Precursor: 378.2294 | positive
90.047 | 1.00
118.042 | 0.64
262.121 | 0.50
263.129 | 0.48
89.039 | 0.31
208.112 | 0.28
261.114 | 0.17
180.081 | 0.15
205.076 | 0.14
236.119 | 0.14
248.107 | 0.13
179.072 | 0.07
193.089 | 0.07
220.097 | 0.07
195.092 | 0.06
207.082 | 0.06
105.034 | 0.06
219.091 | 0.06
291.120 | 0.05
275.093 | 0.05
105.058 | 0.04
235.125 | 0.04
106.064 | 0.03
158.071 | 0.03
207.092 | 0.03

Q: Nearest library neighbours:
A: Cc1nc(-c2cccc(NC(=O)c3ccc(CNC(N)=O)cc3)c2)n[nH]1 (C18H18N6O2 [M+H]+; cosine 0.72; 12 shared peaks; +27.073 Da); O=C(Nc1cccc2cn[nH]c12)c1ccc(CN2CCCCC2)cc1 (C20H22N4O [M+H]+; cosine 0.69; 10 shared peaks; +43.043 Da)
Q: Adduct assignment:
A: [M+H]+
Q: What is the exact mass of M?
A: 377.2216
Q: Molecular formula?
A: C22H27N5O
Q: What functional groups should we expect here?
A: amide; tertiary amine; benzene ring
Q: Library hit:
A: 4-{[ethyl(propan-2-yl)amino]methyl}-N-[3-(5-methyl-1H-1,2,4-triazol-3-yl)phenyl]benzamide
Q: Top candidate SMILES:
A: CCN(Cc1ccc(C(=O)Nc2cccc(-c3n[nH]c(C)n3)c2)cc1)C(C)C
Q: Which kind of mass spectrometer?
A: Bruker timsTOF Pro 2
Q: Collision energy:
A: 60 eV
Q: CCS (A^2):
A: 188.0
